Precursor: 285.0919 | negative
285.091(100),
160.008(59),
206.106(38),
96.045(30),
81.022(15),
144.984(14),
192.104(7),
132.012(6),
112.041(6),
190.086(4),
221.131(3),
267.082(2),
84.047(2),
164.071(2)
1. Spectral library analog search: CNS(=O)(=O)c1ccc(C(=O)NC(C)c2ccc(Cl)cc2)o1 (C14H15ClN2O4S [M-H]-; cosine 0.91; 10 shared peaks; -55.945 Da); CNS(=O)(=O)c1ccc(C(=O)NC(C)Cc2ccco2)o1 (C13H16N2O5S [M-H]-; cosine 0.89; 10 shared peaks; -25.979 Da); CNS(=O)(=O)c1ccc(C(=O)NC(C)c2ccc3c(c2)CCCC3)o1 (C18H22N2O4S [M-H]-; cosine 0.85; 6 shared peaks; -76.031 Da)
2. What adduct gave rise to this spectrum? [M-H]-
3. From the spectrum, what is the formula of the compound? C12H18N2O4S
4. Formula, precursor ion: C12H17N2O4S-
5. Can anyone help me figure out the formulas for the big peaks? 192.104 C11H14NO2-; 160.008 C5H6NO3S-; 144.984 C4H3NO3S-; 132.012 C4H6NO2S-; 112.041 C5H6NO2-; 96.045 C5H6NO-; 81.022 C4H3NO-
6. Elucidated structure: CNS(=O)(=O)c1ccc(C(=O)NCC2(C)CCC2)o1
7. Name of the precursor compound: N-[(1-methylcyclobutyl)methyl]-5-(methylsulfamoyl)furan-2-carboxamide
8. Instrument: Bruker timsTOF Pro 2
9. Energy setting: 20 eV
10. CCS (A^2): 173.5
